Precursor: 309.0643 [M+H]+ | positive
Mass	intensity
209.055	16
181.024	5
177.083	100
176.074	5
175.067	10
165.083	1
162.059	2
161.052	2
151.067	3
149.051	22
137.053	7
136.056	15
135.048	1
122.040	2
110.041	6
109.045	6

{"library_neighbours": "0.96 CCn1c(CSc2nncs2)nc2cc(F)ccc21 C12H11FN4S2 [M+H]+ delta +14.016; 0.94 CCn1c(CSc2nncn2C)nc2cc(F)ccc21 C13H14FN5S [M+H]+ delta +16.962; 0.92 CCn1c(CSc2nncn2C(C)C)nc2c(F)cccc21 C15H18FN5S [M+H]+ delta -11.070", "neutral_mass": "308.0566", "candidate_formulas": "C11H16O8S (+1.4 ppm), C13H13FN4S2 (+1.5 ppm), C12H18ClFN2S2 (-4.5 ppm); 78 CHNOPSFCl formulas within 10 ppm", "formula": "C13H13FN4S2", "groups": "thioether, benzene ring, imidazole, aryl fluoride", "smiles": "CCn1c(CSc2nnc(C)s2)nc2cc(F)ccc21", "instrument": "Bruker timsTOF Pro 2", "collision_energy": "40 eV", "ccs": "167.7"}
